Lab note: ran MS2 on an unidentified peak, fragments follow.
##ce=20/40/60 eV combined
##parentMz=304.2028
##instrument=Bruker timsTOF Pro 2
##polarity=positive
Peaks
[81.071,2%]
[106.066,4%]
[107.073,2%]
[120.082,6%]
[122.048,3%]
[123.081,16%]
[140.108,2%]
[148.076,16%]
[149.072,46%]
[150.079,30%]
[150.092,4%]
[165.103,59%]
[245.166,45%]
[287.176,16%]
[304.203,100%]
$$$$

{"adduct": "[M+H]+", "formula": "C17H25N3O2", "smiles": "O=C(N)CC1(NC(=O)c2ccc(C(C)C)nc2)CCCCC1"}
